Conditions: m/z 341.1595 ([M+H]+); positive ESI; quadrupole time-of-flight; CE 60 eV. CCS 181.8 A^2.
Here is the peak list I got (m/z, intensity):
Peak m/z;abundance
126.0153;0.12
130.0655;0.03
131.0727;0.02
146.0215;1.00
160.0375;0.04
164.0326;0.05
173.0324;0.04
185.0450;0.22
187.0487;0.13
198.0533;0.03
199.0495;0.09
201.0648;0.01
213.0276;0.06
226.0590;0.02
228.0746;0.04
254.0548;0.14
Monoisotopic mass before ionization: 340.1511. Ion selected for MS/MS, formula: C16H20F3N4O+. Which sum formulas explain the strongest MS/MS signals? 254.0548 C11H7F3N3O+; 146.0215 C6H3F3N+; 126.0153 C6H2F2N+. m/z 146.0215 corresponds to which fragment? C6H3F3N+. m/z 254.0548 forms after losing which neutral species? C5H13N. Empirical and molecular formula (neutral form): C16H19F3N4O. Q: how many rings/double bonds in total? 8. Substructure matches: amide; pyridine; pyrazole; trifluoromethyl. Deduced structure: CCC(C)(C)NC(=O)c1cnn(-c2ccc(C(F)(F)F)cn2)c1C.
